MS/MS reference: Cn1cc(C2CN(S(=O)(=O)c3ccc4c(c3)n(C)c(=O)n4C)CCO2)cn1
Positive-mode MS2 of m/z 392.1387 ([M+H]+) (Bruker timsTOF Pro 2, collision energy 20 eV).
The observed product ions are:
83.060 -- 7 [C4H7N2+]; 125.071 -- 2 [C6H9N2O+]; 136.088 -- 4 [C7H10N3+]; 150.103 -- 15 [C8H12N3+]; 161.072 -- 7 [C9H9N2O+]; 166.098 -- 13 [C8H12N3O+]; 167.106 -- 100; 177.067 -- 2; 209.040 -- 3; 225.034 -- 19; 246.123 -- 4; 268.076 -- 5 [C11H14N3O3S+]; 310.086 -- 10 [C13H16N3O4S+]; 392.139 -- 66 [C17H22N5O4S+]
Ion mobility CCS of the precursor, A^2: 198.0
